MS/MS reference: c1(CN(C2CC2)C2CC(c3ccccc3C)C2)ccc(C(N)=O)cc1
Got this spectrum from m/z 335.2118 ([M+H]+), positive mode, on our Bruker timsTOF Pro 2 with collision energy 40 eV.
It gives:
mz,intensity,formula
145.1018,100,C11H13+
105.0702,63,C8H9+
106.0658,63,C7H8N+
130.0781,62,C10H10+
134.0604,47,C8H8NO+
117.0702,43,C9H9+
91.0543,19,C7H7+
129.0700,17,C10H9+
143.0861,16,C11H11+
115.0545,12,C9H7+
128.0623,9,C10H8+
82.0654,5,C5H8N+
103.0545,4,C8H7+
191.1186,4,C11H15N2O+
77.0385,2,C6H5+
127.0544,2,C10H7+
